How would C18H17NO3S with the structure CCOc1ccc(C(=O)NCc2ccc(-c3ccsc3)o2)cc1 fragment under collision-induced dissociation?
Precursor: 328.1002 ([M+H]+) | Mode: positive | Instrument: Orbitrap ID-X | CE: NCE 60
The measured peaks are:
91.0540 23
110.9898 8
121.0282 9
134.0183 5
135.0262 20
149.0596 5
163.0212 100
